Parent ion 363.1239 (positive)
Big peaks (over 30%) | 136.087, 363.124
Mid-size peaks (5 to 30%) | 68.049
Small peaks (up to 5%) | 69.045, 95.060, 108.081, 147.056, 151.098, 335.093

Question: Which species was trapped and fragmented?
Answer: [M+H]+
Question: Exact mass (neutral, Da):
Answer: 362.1161
Question: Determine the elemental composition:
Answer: C15H18N6O3S
Question: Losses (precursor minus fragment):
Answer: C2H4 (ethylene) to 335.093
Question: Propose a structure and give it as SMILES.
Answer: CCc1noc2ncc(S(=O)(=O)NC3CCCn4nc(C)nc43)cc12
Question: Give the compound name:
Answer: 3-ethyl-N-{2-methyl-5H,6H,7H,8H-[1,2,4]triazolo[1,5-a]pyridin-8-yl}-[1,2]oxazolo[5,4-b]pyridine-5-sulfonamide
Question: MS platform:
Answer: Bruker timsTOF Pro 2
Question: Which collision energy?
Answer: stepped 20/40/60 eV
Question: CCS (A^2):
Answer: 188.9
